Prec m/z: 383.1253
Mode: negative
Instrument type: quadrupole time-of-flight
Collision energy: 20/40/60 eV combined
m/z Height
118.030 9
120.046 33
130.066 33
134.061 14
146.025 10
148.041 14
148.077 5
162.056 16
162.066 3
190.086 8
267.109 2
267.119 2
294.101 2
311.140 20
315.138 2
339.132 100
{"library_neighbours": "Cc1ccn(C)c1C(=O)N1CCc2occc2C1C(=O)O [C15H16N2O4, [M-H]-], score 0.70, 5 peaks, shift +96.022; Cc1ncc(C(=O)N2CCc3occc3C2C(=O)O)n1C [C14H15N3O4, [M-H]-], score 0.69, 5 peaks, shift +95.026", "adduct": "[M-H]-", "formula": "C20H20N2O6", "groups": "carboxylic acid; amide; lactam; methoxy; benzene ring", "name": "2-methoxy-5-{[2-(2-methyl-3-oxo-3,4-dihydro-2H-1,4-benzoxazin-4-yl)acetamido]methyl}benzoic acid", "smiles": "COc1ccc(CNC(=O)CN2C(=O)C(C)Oc3ccccc32)cc1C(=O)O"}
